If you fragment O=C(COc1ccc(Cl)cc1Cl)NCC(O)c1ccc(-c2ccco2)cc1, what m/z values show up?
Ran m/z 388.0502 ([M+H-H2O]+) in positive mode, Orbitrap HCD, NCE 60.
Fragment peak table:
x=129.0105 y=37 C6H6ClO+, x=129.0703 y=15 C10H9+, x=139.0062 y=70, x=141.0704 y=84 C11H9+, x=146.9768 y=65 C6H5Cl2+, x=153.0705 y=40 C12H9+, x=155.0861 y=42 C12H11+, x=157.0655 y=50 C11H9O+, x=165.0706 y=100, x=168.0576 y=19, x=168.0816 y=42 C12H10N+, x=169.0656 y=20 C12H9O+, x=170.0734 y=38, x=174.9721 y=66 C7H5Cl2O+, x=183.0815 y=30
